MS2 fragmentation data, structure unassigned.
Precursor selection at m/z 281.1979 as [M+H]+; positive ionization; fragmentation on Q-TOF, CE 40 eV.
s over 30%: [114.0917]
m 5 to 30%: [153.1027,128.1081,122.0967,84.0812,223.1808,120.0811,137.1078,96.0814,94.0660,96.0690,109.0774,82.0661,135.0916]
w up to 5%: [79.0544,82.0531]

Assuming [M+H]+, what neutral mass results? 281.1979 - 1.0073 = 280.1906 Da.
Within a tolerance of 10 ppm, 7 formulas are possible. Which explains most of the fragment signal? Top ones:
C11H25FN4O3 -1.6 ppm, 65%
C14H24N4O2 +2.5 ppm, 100%
C12H29N2O3P -3.4 ppm, 62%
C11H28N4O2S -9.5 ppm, 55%
best_formula=C14H24N4O2 ppm_error=+2.5 rdbe=5
Fragment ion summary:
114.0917 C6H12NO+, loss of C8H13N3O
96.0814 C6H10N+, loss of C8H15N3O2
94.0660 C6H8N+, loss of C8H17N3O2
84.0812 C5H10N+, loss of C9H15N3O2; tetrahydropyridinium (piperidine type)
82.0661 C5H8N+, loss of C9H17N3O2
Putative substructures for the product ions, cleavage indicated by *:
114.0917 *CN1CCC(O)CC1
96.0814 *CN1CCC(*)CC1
94.0660 *CN1CCC(*)CC1
84.0812 *C1CCN(*)CC1
Pretty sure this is CCC1(Cn2cc(CN3CCC(O)CC3)nn2)COC1 - formula checks out as C14H24N4O2.
